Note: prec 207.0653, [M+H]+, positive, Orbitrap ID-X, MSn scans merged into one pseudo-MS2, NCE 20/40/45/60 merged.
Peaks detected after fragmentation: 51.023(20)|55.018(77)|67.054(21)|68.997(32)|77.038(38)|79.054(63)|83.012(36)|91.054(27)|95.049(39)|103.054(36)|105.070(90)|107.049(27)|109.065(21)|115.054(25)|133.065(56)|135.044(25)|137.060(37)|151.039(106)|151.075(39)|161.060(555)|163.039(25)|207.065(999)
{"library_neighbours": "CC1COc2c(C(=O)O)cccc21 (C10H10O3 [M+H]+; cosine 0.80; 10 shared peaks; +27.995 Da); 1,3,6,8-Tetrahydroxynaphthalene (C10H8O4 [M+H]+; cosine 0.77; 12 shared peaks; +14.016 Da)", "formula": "C11H10O4", "diagnostic_ions": "77.038 = phenyl", "rdbe": "7", "class": "Phenylpropanoids and polyketides > Isocoumarins and derivatives", "name": "7-Hydroxy-3-(hydroxymethyl)-5-methylisochromen-1-one", "smiles": "Cc1cc(O)cc2c(=O)oc(CO)cc12"}
